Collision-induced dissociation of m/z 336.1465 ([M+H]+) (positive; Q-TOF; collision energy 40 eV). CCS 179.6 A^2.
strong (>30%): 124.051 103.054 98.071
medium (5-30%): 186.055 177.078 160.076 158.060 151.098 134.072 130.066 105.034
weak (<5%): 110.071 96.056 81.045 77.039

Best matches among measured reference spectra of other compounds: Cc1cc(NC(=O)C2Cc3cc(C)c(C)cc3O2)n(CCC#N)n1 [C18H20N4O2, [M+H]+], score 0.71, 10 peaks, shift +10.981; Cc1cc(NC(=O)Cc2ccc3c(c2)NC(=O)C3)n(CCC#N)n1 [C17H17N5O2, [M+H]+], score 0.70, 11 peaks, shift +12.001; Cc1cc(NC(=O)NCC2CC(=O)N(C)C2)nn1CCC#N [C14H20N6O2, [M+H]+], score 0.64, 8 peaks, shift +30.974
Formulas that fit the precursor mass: C18H17N5O2 (+3.0 ppm), C10H21F4N5OS (-3.2 ppm), C12H24F3NO4S (+4.2 ppm), C9H23ClFN5O5 (+6.1 ppm); 47 CHNOPSFCl formulas within 10 ppm
Which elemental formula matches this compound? C18H17N5O2
Q: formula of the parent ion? C18H18N5O2+
Formula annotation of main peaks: 151.098 C7H11N4+; 124.051 C5H6N3O+; 98.071 C4H8N3+
List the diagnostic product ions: 77.039 = phenyl
Compound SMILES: Cc1cc(NC(=O)Cc2coc(-c3ccccc3)n2)n(CCC#N)n1
